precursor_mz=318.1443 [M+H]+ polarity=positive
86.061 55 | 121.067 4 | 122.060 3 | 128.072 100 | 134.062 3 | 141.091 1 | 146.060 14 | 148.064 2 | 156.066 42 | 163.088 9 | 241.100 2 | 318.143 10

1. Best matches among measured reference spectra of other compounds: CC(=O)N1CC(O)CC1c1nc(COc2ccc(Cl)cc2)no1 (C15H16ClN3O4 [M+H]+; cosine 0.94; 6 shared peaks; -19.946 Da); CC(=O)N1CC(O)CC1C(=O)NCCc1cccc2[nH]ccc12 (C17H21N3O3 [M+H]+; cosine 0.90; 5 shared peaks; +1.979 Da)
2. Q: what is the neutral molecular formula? C16H19N3O4
3. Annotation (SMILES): CC(=O)N1CC(O)CC1c1nc(COc2ccccc2C)no1
4. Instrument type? Bruker timsTOF Pro 2
5. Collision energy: 20 eV
6. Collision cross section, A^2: 243.7
